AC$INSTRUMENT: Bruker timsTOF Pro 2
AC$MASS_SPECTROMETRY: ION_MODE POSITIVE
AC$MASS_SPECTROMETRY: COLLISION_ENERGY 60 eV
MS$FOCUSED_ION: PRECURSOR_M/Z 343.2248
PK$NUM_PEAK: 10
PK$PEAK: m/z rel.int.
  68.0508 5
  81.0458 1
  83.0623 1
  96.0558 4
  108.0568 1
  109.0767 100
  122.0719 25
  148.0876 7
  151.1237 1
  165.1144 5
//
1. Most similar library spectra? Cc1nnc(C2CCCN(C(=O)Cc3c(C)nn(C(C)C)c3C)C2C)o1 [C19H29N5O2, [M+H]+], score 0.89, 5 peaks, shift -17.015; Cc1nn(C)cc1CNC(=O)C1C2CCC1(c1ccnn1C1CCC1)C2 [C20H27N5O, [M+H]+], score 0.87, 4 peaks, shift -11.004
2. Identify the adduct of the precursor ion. [M+H]+
3. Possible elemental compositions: C18H26N6O (+2.1 ppm), C16H31N4O2P (-2.7 ppm), C15H32F2N2O2S (+6.6 ppm); 26 CHNOPSFCl formulas within 10 ppm
4. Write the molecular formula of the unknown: C18H26N6O
5. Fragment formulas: 165.1144 C8H13N4+, 148.0876 C8H10N3+, 122.0719 C6H8N3+, 109.0767 C6H9N2+, 68.0508 C4H6N+
6. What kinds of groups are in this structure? amide, piperazine, pyrazole
7. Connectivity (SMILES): Cc1nn(C(C)C)c(C)c1CC(=O)N1CCN(c2cccnn2)CC1
